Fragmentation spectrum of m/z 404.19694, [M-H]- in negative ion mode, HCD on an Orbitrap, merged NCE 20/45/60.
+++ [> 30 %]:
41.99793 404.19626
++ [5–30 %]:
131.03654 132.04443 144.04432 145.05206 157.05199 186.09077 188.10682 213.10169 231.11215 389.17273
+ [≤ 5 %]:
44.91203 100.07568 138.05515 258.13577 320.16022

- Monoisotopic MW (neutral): 405.2052
- The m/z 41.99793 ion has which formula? CNO-
- Anyone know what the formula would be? C24H27N3O3
- Anyone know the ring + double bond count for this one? 13
- Translate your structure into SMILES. C(=O)(NCCc1c[nH]c2ccc(OC)cc12)C(C(C)C)N1Cc2ccccc2C1=O
- What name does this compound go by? EiM08-27874
